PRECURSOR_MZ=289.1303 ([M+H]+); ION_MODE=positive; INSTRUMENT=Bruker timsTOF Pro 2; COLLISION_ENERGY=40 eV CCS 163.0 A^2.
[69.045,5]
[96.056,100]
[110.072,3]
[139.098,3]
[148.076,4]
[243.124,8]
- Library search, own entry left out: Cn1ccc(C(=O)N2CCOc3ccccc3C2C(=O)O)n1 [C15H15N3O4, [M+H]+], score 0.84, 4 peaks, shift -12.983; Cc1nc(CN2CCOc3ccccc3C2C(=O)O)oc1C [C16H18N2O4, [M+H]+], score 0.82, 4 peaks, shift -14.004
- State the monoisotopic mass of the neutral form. 288.1222
- Best-fit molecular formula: C14H16N4O3
- Any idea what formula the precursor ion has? C14H17N4O3+
- Major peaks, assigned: 243.124 C13H15N4O+, 148.076 C9H10NO+, 96.056 C4H6N3+
- Structure, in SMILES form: c1(CN2CCOc3ccccc3C2C(=O)O)cnn(C)n1
